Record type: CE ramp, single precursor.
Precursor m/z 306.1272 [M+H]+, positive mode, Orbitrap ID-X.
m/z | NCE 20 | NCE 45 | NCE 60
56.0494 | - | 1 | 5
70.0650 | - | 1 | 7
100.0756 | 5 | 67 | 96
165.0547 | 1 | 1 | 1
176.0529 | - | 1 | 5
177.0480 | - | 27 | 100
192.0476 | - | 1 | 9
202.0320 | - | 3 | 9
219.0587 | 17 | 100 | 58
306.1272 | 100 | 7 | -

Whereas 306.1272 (C15H20N3O2S+) is the most intense fragment under gentle conditions, 177.0480 (C9H9N2S+) prevails under harsh ones.
- Fragmentation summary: 219.0587 C11H11N2OS+, 177.0480 C9H9N2S+, 100.0756 C5H10NO+
- Formula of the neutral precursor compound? C15H19N3O2S
- Propose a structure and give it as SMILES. O=c1[nH]c(CN2CCOCC2)nc2sc3c(c12)CCCC3
